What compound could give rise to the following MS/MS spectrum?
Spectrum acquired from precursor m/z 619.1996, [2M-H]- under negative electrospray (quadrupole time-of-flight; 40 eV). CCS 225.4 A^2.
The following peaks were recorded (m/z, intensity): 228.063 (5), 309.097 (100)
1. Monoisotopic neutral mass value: 310.1041
2. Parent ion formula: C28H25F6N8O2-
3. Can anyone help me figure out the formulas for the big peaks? 309.097 C14H12F3N4O-
4. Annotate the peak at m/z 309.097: C14H12F3N4O-
5. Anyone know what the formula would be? C14H13F3N4O
6. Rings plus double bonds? 9
7. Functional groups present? amide, benzene ring, trifluoromethyl
8. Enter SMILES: O=C(NCc1nnc[nH]1)C1CC1c1cccc(C(F)(F)F)c1
